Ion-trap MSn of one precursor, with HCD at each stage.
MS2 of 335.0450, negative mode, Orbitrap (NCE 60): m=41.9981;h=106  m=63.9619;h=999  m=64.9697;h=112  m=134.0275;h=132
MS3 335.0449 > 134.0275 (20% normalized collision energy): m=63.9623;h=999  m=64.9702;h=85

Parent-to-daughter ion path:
C10H15ClF3N2O3S- -(C6H7ClF3NO)-> C4H8NO2S-
adduct: [M+Cl]-
formula: C10H15F3N2O3S
smiles: O=C(NCC1(C(F)(F)F)CC1)N1CCS(=O)(=O)CC1
